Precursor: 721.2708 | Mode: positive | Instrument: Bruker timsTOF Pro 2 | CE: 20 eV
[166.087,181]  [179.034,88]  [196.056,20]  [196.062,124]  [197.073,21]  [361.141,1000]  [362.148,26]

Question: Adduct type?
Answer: [2M+H]+
Question: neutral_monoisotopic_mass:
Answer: 360.1321
Question: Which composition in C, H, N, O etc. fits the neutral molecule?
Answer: C18H20N2O6
Question: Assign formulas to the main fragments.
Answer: 361.141 C18H21N2O6+; 196.062 C9H10NO4+; 179.034 C9H7O4+; 166.087 C9H12NO2+
Question: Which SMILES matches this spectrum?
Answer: Cc1cc(C2(NC(=O)c3ccc(OCC(=O)O)cc3)CCOCC2)on1
